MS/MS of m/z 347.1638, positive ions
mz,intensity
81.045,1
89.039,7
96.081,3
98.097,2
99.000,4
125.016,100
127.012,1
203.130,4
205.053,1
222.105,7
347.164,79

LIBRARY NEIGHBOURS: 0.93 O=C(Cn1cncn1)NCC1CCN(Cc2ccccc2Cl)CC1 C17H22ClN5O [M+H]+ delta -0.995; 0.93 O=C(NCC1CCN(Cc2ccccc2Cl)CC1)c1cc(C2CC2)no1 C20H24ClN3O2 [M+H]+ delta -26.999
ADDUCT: [M+H]+
FORMULA: C18H23ClN4O
FRAGMENTS: 222.105 C13H17ClN+; 125.016 C7H6Cl+; 89.039 C7H5+
SMILES: O=C(Cn1cccn1)NCC1CCN(Cc2ccccc2Cl)CC1
NAME: N-({1-[(2-chlorophenyl)methyl]piperidin-4-yl}methyl)-2-(1H-pyrazol-1-yl)acetamide
INSTRUMENT: Bruker timsTOF Pro 2
COLLISION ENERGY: 20/40/60 eV combined
CCS: 182.2
